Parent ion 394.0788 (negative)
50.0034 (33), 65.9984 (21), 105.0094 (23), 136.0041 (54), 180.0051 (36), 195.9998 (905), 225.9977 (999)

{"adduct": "[M]-", "formula": "C18H12N5O6", "precursor_ion": "C18H12N5O6-", "class": "Benzene and substituted derivatives / Nitrobenzenes", "groups": "aniline nitrogen, nitro, benzene ring", "name": "1,1-Diphenyl-2-picrylhydrazyl", "smiles": "O=[N+]([O-])c1cc([N+](=O)[O-])c([N]N(c2ccccc2)c2ccccc2)c([N+](=O)[O-])c1", "instrument": "Orbitrap ID-X", "collision_energy": "NCE 30%"}
